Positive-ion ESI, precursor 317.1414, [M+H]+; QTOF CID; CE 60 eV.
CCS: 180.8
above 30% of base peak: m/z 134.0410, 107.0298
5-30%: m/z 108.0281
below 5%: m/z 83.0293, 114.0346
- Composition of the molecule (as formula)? C16H17FN4O2
- How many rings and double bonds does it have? 10
- Translate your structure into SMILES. c1(C)noc(C2CN(Cc3cc(C#N)ccc3F)CC(C)O2)n1
